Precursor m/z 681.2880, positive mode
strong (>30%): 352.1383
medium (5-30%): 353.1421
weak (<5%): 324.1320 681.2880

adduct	[2M+Na]+
formula	C16H19N5O3
fragments	352.1383 C16H19N5NaO3+
groups	carboxylic acid; amide; benzene ring; pyrrolidine
smiles	CC(C(=O)N1CCC(C)(C(=O)O)C1)n1nnc(-c2ccccc2)n1
instrument	Bruker timsTOF Pro 2
collision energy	20 eV
ccs	248.3
